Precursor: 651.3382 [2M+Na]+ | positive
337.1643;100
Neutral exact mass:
314.1743
Provide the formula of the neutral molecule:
C17H22N4O2
Note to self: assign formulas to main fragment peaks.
337.1643 C17H22N4NaO2+
Instrument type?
Bruker timsTOF Pro 2
CE:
stepped 20/40/60 eV
CCS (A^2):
258.5
